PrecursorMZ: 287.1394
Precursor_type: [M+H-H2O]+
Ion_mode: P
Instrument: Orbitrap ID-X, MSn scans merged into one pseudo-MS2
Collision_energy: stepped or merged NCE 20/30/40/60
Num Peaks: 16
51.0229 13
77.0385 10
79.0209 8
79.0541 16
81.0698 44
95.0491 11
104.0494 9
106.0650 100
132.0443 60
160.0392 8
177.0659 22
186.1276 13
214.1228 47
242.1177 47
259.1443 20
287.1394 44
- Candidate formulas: C16H20N2O4 (+1.3 ppm), C17H16N6 (-3.1 ppm), C19H19F3 (-3.9 ppm), C15H25ClO4 (-4.8 ppm); 16 CHNOPSFCl formulas within 5 ppm
- Formula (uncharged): C16H20N2O4
- Exercise: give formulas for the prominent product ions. 214.1228 C14H16NO+; 132.0443 C8H6NO+; 106.0650 C7H8N+
- Anyone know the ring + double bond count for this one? 8
- Please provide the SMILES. NC(=O)Cc1ccc(NC(=O)C2CCCC(C(=O)O)C2)cc1
